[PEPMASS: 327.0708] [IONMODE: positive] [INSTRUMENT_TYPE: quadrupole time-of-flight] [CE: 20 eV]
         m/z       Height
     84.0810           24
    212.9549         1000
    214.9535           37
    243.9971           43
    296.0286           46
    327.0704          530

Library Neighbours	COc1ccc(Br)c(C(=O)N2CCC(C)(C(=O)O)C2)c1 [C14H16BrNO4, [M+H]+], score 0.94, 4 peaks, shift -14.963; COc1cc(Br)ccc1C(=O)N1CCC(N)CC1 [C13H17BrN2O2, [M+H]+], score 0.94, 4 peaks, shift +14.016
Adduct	[M+H]+
Formula	C14H19BrN2O2
Precursor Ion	C14H20BrN2O2+
Fragments	296.0286 C13H15BrNO2+, 243.9971 C9H11BrNO2+, 212.9549 C8H6BrO2+
Diagnostic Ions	84.0810 = tetrahydropyridinium (piperidine type)
Smiles	CNC1CCN(C(=O)c2ccc(Br)cc2OC)CC1
